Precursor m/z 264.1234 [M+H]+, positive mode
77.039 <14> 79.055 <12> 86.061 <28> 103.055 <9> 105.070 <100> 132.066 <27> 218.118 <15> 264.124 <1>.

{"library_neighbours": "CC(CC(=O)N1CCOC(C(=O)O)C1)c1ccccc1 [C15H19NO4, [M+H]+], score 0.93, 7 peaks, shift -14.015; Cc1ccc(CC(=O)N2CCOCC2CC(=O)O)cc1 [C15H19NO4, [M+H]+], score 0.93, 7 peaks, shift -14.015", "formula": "C14H17NO4", "precursor_ion": "C14H18NO4+", "diagnostic_ions": "77.039 = phenyl", "rdbe": "7", "groups": "carboxylic acid, amide, benzene ring", "smiles": "c1(CC(=O)NC2CCOC2C(=O)O)ccc(C)cc1", "instrument": "Bruker timsTOF Pro 2", "collision_energy": "stepped 20/40/60 eV", "ccs": "231.8"}
